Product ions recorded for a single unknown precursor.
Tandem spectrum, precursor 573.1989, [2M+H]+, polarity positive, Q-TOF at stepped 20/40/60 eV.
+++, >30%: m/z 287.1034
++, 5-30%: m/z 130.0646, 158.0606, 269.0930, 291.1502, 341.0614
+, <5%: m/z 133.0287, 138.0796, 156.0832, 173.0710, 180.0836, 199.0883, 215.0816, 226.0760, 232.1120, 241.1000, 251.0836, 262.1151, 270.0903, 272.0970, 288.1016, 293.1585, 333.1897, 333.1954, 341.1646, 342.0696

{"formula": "C15H14N2O4", "smiles": "O=C(O)C1CC1C(=O)NCc1cc(=O)[nH]c2ccccc12"}
